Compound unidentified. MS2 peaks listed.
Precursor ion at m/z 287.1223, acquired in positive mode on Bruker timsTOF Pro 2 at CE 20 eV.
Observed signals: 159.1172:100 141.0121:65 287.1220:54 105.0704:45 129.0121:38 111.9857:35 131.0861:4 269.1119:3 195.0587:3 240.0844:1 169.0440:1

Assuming [M+H]+, subtracting the adduct gives 287.1223 - 1.0073 = 286.1150 Da for the neutral.
Elemental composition C16H18N2OS (+3.6 ppm, RDBE 9), picked from 32 formulas within 10 ppm.
Annotated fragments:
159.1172 C12H15+, loss of C4H4N2OS
141.0121 C5H5N2OS+, loss of C11H14
131.0861 C10H11+, loss of C6H8N2OS
129.0121 C4H5N2OS+, loss of C12H14
111.9857 C4H2NOS+, loss of C12H17N
105.0704 C8H9+, loss of C8H10N2OS
Rough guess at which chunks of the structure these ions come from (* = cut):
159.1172 *CCCC(*)Cc1ccc(C)cc1
141.0121 *CN(*)C(=O)c1cscn1
131.0861 *CC(*)Cc1ccc(C)cc1
129.0121 *N(*)C(=O)c1cscn1
The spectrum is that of 4-{2-[(4-methylphenyl)methyl]pyrrolidine-1-carbonyl}-1,3-thiazole, C16H18N2OS, SMILES Cc1ccc(CC2CCCN2C(=O)c2cscn2)cc1.
